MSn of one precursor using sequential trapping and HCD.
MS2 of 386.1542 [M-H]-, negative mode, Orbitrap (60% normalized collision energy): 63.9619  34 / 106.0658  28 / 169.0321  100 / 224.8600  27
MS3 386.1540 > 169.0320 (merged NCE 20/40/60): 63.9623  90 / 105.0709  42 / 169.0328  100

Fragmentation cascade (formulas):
C20H24N3O3S- -(C12H15N3O)-> C8H9O2S-
formula	C20H25N3O3S
smiles	O=S(=O)(NCC(=O)N1CCN(c2ccccc2)CC1)c1cc(C)ccc1C
